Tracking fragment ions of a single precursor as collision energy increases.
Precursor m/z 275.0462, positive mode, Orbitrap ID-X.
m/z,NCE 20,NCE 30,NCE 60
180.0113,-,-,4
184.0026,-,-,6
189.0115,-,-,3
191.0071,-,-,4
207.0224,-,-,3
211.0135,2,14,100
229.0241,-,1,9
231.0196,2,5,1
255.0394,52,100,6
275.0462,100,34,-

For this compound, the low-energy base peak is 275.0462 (C11H10F3N2OS+) and the high-energy base peak is 211.0135 (C9H5F2N2S+).
- What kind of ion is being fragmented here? [M+H]+
- Exercise: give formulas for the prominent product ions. 255.0394 C11H9F2N2OS+; 211.0135 C9H5F2N2S+
- What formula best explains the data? C11H9F3N2OS
- Structural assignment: OC1CN(c2nc3c(C(F)(F)F)cccc3s2)C1
